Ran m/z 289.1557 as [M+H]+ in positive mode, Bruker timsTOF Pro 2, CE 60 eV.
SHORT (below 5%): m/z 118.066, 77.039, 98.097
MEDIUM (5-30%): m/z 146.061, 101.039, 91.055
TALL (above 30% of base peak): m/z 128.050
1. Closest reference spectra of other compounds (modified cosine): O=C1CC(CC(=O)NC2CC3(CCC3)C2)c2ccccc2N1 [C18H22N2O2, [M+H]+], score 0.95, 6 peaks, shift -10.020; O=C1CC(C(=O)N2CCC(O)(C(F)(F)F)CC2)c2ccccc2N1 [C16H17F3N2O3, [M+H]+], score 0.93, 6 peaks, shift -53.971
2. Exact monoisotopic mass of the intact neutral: 288.1474
3. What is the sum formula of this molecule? C16H20N2O3
4. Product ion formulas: 146.061 C9H8NO+; 128.050 C9H6N+; 118.066 C8H8N+; 101.039 C8H5+; 91.055 C7H7+
5. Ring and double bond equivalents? 8
6. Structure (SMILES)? CC1CN(C(=O)C2CC(=O)Nc3ccccc32)CCC1O
